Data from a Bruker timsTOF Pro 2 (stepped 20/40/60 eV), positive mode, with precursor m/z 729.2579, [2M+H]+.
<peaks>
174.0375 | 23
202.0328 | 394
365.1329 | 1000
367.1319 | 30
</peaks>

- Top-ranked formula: C21H20N2O2S
- Give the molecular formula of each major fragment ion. 202.0328 C11H8NOS+
- Functional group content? amide; benzene ring; thiazole
- SMILES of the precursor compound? Cc1nc(-c2cccc(C(=O)N3CC(COc4ccccc4)C3)c2)cs1
